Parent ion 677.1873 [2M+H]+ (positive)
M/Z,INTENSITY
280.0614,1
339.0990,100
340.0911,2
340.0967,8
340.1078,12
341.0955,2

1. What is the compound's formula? C13H17F3N2O3S
2. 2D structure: CCN(CC(=O)NC)S(=O)(=O)c1ccc(C)c(C(F)(F)F)c1
3. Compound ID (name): 2-[N-ethyl-4-methyl-3-(trifluoromethyl)benzenesulfonamido]-N-methylacetamide
4. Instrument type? Bruker timsTOF Pro 2
5. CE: 20 eV
6. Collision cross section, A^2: 241.6
